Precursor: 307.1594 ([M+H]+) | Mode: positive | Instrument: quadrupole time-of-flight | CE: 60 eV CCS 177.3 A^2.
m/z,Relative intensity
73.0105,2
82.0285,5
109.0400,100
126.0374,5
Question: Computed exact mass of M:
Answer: 306.1514
Question: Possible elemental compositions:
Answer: C16H28Cl2O (+1.3 ppm), C15H22N4OS (+2.3 ppm), C10H17F3N8 (-2.3 ppm), C15H19FN4O2 (+9.5 ppm); 26 CHNOPSFCl formulas within 10 ppm
Question: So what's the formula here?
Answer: C15H22N4OS
Question: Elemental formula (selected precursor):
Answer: C15H23N4OS+
Question: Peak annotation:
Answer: 126.0374 C6H8NS+; 109.0400 C5H5N2O+; 82.0285 C4H4NO+
Question: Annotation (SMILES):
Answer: Cc1cnc(CCN(C)C(=O)c2cn(C(C)C)nc2C)s1
